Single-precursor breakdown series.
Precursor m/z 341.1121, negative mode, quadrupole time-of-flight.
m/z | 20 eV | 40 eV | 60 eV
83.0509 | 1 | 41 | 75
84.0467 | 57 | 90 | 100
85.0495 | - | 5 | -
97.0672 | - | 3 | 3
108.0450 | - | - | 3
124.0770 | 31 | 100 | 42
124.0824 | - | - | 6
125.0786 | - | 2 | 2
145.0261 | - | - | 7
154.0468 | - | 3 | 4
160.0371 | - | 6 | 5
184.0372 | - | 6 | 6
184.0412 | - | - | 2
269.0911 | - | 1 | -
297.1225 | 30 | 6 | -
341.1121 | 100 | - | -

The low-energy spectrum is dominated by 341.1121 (C16H16F3N2O3-), the high-energy spectrum by 84.0467 (C4H6NO-).
Adduct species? [M-H]-
Assign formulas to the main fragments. 297.1225 C15H16F3N2O-; 124.0770 C7H10NO-; 84.0467 C4H6NO-; 83.0509 C5H7O-
What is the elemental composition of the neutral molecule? C16H17F3N2O3
SMILES: O=C(O)C1(C(=O)NC2CCN(c3ccc(C(F)(F)F)cc3)C2)CC1
